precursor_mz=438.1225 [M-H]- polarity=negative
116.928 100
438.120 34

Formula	C23H22ClN3O4
Instrument	Orbitrap ID-X
Collision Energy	NCE 20%
